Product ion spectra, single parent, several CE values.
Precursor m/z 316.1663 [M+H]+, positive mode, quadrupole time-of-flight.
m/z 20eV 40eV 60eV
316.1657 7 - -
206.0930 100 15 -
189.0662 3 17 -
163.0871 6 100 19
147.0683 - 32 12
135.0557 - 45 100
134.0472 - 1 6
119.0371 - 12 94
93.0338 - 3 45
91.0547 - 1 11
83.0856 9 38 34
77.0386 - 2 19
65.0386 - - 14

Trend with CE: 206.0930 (C10H12N3O2+) dominant early, 135.0557 (C7H7N2O+) dominant late.
Fragments: 206.0930 C10H12N3O2+, 189.0662 C10H9N2O2+, 163.0871 C9H11N2O+, 135.0557 C7H7N2O+, 93.0338 C6H5O+, 91.0547 C7H7+, 83.0856 C6H11+, 77.0386 C6H5+
Formula: C17H21N3O3
Smiles: CCOc1ccc(-c2nnc(NC(=O)C3CCCCC3)o2)cc1
